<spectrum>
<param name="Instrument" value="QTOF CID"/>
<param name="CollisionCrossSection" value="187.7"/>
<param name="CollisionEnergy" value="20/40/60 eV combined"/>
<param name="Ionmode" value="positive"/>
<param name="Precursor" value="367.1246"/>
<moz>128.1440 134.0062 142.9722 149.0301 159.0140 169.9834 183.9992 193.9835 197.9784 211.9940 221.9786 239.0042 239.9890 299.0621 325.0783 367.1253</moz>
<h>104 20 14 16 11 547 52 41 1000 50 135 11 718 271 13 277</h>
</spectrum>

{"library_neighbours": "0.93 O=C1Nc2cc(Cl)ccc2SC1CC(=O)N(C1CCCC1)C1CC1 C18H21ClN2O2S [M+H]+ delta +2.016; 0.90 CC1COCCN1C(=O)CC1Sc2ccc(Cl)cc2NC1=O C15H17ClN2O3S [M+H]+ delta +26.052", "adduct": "[M+H]+", "formula": "C18H23ClN2O2S", "precursor_ion": "C18H24ClN2O2S+", "fragments": "299.0621 C13H16ClN2O2S+; 239.9890 C10H7ClNO2S+; 221.9786 C10H5ClNOS+; 211.9940 C9H7ClNOS+; 197.9784 C8H5ClNOS+; 183.9992 C8H7ClNS+; 169.9834 C7H5ClNS+; 128.1440 C8H18N+", "smiles": "CC1CC1CN(C(=O)CC1Sc2ccc(Cl)cc2NC1=O)C(C)C"}
